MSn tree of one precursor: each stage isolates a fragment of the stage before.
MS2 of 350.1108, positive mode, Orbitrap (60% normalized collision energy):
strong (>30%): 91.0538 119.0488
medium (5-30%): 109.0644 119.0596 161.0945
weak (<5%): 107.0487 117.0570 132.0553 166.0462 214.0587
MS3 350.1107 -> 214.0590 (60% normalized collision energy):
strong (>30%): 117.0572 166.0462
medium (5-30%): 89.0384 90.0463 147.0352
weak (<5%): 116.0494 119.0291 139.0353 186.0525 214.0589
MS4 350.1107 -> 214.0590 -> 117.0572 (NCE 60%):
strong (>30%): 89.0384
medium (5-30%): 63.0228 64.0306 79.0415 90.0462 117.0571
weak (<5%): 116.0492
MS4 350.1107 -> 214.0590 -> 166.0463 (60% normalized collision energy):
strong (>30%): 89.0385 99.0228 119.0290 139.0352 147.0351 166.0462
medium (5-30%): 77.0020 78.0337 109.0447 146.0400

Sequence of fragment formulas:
C17H15F3N3O2+ -(C8H8O2)-> C9H7F3N3+ -(CF3N2)-> C8H7N+
C17H15F3N3O2+ -(C8H8O2)-> C9H7F3N3+ -(FHN2)-> C9H6F2N+
1. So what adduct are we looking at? [M+H]+
2. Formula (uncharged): C17H14F3N3O2
3. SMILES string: Cc1cccc(C(=O)N2N=C(c3ccncc3)CC2(O)C(F)(F)F)c1
